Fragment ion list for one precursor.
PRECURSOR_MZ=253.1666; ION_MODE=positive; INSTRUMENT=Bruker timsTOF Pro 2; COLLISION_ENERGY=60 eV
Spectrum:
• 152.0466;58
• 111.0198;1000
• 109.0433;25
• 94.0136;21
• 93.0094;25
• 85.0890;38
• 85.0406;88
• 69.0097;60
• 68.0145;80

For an [M+H]+ ion, the uncharged species has mass 253.1666 - 1.0073 = 252.1593 Da.
Exam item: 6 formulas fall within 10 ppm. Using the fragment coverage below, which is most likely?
C9H21FN4O3 -1.8 ppm, 86%
C12H20N4O2 +2.8 ppm, 97%
C10H25N2O3P -3.8 ppm, 85%
C11H25ClN2O2 -4.5 ppm, 82%
Top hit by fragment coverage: C12H20N4O2 [+2.8 ppm, RDBE 5]
Consistent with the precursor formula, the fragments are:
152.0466 C6H6N3O2+, loss of C6H15N
85.0890 C5H11N+, loss of C7H10N3O2
85.0406 C3H5N2O+, loss of C9H16N2O
68.0145 C3H2NO+, loss of C9H19N3O
Substructures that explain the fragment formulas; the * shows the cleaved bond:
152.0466 *C(=O)Nc1cc(OC)ncn1
85.0406 *NC(=O)N(*)CC
68.0145 *C(=O)N(*)CC
Solution: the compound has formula C12H20N4O2 and SMILES CCN(CC(C)C)C(=O)Nc1cc(OC)ncn1.
